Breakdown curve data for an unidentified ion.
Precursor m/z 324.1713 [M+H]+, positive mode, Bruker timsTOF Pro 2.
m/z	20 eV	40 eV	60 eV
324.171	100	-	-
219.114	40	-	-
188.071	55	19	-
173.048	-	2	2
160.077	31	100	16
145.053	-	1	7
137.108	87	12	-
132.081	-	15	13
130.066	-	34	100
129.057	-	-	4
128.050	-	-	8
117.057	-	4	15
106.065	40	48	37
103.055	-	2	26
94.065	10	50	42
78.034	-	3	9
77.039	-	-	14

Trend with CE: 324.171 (C19H22N3O2+) dominant early, 130.066 (C9H8N+) dominant late.
Provide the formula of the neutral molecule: C19H21N3O2
Q: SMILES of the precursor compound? COc1cccc2[nH]cc(CC(=O)N(C)CCc3ccccn3)c12
